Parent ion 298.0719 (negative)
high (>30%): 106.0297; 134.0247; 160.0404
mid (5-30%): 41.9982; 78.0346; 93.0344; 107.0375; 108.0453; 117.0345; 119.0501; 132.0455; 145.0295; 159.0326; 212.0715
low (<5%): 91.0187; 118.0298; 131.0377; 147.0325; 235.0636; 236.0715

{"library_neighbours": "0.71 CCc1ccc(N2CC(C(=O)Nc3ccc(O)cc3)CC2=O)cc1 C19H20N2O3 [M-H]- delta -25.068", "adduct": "[M-H]-", "candidate_formulas": "C8H14F5NO5 (-0.1 ppm), C16H13NO5 (-0.7 ppm), C8H15ClFN5O4 (-1.6 ppm), C17H14FNOS (+3.9 ppm); 23 CHNOPSFCl formulas within 5 ppm", "formula": "C16H13NO5", "fragments": "160.0404 C9H6NO2-, 159.0326 C9H5NO2-, 134.0247 C7H4NO2-, 106.0297 C6H4NO-, 78.0346 C5H4N-", "class": "Cinnamic acids and derivatives / Hydroxycinnamic acids and derivatives", "np_class": "Alkaloids / Anthranilic acid alkaloids / Anthranillic acid derivatives", "smiles": "O=C(C=Cc1ccc(O)cc1)Nc1ccc(O)cc1C(=O)O", "name": "Avenanthramide A", "main_genus": "Avena", "instrument": "Orbitrap ID-X", "collision_energy": "NCE 60"}
